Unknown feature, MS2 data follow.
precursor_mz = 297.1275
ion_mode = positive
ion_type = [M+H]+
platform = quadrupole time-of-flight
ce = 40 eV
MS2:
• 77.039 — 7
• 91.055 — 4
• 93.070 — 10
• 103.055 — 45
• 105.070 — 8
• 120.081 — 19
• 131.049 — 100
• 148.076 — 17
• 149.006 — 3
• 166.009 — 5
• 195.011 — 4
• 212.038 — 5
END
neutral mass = 296.1195
fragments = 148.076 C9H10NO+, 131.049 C9H7O+, 120.081 C8H10N+, 105.070 C8H9+, 103.055 C8H7+
diagnostic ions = 77.039 = phenyl
formula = C14H20N2O3S
rdbe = 6
groups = amide; sulfonamide; benzene ring
smiles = Cc1cc(C)c(S(N)(=O)=O)cc1C(=O)NCC1CCC1
